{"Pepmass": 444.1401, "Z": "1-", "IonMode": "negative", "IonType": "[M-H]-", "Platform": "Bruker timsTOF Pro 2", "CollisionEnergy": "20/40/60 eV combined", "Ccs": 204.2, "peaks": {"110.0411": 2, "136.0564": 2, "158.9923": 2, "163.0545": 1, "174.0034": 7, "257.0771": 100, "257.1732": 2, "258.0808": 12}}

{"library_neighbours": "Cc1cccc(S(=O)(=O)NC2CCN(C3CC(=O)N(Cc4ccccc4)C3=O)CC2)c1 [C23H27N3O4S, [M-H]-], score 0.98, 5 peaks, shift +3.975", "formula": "C22H24FN3O4S", "fragments": "174.0034 C6H5FNO2S-", "smiles": "O=C1CC(N2CCC(NS(=O)(=O)c3ccc(F)cc3)CC2)C(=O)N1Cc1ccccc1"}
